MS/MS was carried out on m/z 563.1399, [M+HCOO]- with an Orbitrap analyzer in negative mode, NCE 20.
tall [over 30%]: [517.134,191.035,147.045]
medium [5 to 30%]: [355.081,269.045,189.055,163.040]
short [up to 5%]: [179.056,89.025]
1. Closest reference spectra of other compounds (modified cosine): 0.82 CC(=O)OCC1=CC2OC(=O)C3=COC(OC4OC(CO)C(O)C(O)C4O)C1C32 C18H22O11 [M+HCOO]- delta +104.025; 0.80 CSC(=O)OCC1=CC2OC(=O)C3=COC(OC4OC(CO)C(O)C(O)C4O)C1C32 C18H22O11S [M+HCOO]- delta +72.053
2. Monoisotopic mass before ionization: 518.1424
3. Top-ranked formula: C25H26O12
4. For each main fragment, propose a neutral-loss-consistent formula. 517.134 C25H25O12-, 269.045 C15H9O5-, 191.035 C10H7O4-, 163.040 C9H7O3-, 147.045 C9H7O2-
5. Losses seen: CH2O2 (formic acid from the adduct) to 517.134
6. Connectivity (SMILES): O=C(C=Cc1ccc(O)cc1)OCC1=CC2OC(=O)C3=COC(OC4OC(CO)C(O)C(O)C4O)C1C32
7. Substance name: 10-O-Coumaroyl-10-O-deacetylasperuloside
